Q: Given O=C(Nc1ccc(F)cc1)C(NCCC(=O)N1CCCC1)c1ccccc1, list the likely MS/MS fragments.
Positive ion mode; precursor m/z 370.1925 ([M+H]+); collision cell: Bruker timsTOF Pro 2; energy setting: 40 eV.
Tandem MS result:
106.0658|55;
118.0658|69;
126.0920|87 <C7H12NO+>;
150.0358|81 <C8H5FNO+>;
160.0768|38;
200.0880|100 <C13H11FN+>;
228.0835|28 <C14H11FNO+>;
231.1504|69
Ion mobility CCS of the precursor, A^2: 196.2
